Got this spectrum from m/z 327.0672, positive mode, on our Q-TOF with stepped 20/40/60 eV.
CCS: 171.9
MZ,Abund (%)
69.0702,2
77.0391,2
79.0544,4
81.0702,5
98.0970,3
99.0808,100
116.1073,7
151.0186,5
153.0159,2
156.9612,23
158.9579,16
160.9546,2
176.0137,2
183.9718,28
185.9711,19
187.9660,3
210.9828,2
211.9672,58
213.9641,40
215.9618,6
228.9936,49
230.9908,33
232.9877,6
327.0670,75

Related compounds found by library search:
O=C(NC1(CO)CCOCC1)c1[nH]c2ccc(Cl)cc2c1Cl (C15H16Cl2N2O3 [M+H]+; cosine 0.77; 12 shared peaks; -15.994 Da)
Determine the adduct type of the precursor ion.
[M+H]+
Formula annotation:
C15H16Cl2N2O2
Formula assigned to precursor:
C15H17Cl2N2O2+
Main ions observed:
228.9936 C9H7Cl2N2O+; 211.9672 C9H4Cl2NO+; 183.9718 C8H4Cl2N+; 116.1073 C6H14NO+; 99.0808 C6H11O+
From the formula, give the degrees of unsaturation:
8
Contained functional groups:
amide; benzene ring; indole; aryl chloride
Deduced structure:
CC1(NC(=O)c2[nH]c3ccc(Cl)cc3c2Cl)CCCOC1
